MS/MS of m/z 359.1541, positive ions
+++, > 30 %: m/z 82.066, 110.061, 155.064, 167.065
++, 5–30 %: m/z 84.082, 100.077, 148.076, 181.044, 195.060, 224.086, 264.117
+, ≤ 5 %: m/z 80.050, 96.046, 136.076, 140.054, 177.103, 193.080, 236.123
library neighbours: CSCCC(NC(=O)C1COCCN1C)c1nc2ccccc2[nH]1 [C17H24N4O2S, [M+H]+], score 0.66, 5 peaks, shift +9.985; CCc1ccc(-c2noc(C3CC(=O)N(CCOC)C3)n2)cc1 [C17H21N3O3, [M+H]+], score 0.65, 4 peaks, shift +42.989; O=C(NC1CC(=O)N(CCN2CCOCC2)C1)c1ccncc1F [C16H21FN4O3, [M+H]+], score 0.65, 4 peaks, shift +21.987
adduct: [M+H]+
candidate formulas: C19H28Cl2O2 (+0.5 ppm), C18H22N4O2S (+1.3 ppm), C17H24ClFN2O3 (+2.4 ppm), C13H20F2N8S (-8.8 ppm); 78 CHNOPSFCl formulas within 10 ppm
formula: C18H22N4O2S
fragments: 155.064 C7H11N2S+; 110.061 C6H8NO+; 82.066 C5H8N+
smiles: O=C(CN1CCC(Oc2ccccn2)C1)Nc1nc2c(s1)CCCC2
instrument: Bruker timsTOF Pro 2
collision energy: 40 eV
ccs: 187.0
